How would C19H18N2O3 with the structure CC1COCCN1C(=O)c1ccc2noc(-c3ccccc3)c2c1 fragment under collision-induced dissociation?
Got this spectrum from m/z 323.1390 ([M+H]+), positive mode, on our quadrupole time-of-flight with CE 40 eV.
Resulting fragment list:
105.034 2
129.034 3
139.055 21
166.066 100
193.053 3
194.060 35
221.047 11
222.056 75
